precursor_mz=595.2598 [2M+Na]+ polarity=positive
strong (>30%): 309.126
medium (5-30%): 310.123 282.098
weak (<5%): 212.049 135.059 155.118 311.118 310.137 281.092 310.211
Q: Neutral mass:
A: 286.1351
Q: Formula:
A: C13H22N2O3S
Q: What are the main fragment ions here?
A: 155.118 C8H15N2O+, 135.059 C4H11N2OS+
Q: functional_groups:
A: lactam, sulfonamide, pyrrolidine
Q: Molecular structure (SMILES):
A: C1(N2CCCC2=O)CCN(S(=O)(=O)CC2CCC2)C1
Q: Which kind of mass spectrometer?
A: Bruker timsTOF Pro 2
Q: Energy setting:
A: 60 eV
Q: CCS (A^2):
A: 238.7
